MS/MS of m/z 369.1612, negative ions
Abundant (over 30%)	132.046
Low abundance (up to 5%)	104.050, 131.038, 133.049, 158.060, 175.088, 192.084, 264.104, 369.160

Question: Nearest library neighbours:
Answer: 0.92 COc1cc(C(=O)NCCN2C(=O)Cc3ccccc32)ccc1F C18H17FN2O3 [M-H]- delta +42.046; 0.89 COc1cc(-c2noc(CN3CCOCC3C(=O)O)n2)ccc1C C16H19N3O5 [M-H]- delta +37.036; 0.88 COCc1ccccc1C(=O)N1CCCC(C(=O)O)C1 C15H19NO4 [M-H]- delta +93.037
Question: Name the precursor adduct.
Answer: [M-H]-
Question: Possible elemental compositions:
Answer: C24H22N2O2 (+0.9 ppm), C14H28F2N4OS2 (+3.3 ppm), C29H22 (-9.9 ppm); 74 CHNOPSFCl formulas within 10 ppm
Question: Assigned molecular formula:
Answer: C24H22N2O2
Question: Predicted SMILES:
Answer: CC1C(=O)Nc2ccccc2CN1C(=O)C1CC1c1ccc2ccccc2c1
Question: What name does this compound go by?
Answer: 3-methyl-4-[2-(naphthalen-2-yl)cyclopropanecarbonyl]-2,3,4,5-tetrahydro-1H-1,4-benzodiazepin-2-one
Question: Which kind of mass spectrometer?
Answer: Bruker timsTOF Pro 2
Question: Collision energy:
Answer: 40 eV
Question: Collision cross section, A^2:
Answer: 200.1
